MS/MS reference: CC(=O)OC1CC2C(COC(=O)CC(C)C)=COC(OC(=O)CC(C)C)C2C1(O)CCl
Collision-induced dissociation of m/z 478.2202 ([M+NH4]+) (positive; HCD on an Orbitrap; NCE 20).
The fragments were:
- S, above 30% of base peak: 257.058
- M, 5-30%: 169.042	197.037
- W, below 5%: 133.065	215.047	274.085
